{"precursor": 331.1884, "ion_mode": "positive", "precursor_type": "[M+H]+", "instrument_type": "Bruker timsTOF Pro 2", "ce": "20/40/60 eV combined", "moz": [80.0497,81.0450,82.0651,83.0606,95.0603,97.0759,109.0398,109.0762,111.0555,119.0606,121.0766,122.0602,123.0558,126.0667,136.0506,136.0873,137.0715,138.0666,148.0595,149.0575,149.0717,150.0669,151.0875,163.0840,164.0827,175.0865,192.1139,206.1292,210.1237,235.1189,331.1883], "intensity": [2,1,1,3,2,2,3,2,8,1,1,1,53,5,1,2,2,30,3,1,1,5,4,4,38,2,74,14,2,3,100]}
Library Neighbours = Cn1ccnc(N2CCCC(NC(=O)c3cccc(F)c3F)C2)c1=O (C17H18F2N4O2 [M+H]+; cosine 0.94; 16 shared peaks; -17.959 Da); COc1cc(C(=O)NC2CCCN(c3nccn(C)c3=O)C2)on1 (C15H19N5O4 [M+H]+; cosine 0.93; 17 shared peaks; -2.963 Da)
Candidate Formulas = C21H27FS (-1.9 ppm), C15H26F4O3 (-2.1 ppm), C16H22N6O2 (+2.1 ppm), C13H28F2N2O3S (+6.8 ppm), C24H23F (+8.3 ppm); 37 CHNOPSFCl formulas within 10 ppm
Formula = C16H22N6O2
Smiles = Cc1cc(C(=O)NC2CCCN(c3nccn(C)c3=O)C2)n(C)n1
